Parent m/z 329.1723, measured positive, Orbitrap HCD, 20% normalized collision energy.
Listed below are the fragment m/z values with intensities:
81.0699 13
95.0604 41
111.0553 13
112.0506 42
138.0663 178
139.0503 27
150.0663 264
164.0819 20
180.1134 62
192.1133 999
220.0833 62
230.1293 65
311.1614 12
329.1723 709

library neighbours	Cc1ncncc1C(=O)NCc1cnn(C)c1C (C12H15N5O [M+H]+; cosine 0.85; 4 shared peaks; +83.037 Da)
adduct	[M+H]+
neutral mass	328.1648
candidate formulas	C16H20N6O2 (+0.8 ppm), C11H23F3N6S (-2.1 ppm), C13H24ClF3N4 (+2.6 ppm), C15H24F4O3 (-3.5 ppm); 22 CHNOPSFCl formulas within 5 ppm
formula	C16H20N6O2
groups	amide; pyrrolidine; pyrimidine
smiles	Cc1ccnc(C(=O)N2CCC(C3CC3)C2c2n[nH]c(=O)n2C)n1
